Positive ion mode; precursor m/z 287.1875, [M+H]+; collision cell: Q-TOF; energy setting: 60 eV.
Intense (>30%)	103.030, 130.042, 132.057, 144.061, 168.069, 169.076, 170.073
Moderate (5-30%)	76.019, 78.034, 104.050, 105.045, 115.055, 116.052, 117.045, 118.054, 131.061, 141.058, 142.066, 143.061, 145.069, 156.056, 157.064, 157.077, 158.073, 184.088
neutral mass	286.1794
precursor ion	C16H23N4O+
formula	C16H22N4O
rdbe	8
smiles	CC1CN(C2CCN(c3cnccc3C#N)CC2)CCO1
